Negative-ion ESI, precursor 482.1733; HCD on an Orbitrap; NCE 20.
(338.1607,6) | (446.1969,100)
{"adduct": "[M+Cl]-", "formula": "C27H29NO5", "precursor_ion": "C27H29ClNO5-", "fragments": "446.1969 C27H28NO5-", "smiles": "CCOc1ccc(C2C(C(=O)OC)=C(C)NC3=C2C(=O)CC(c2ccc(OC)cc2)C3)cc1"}
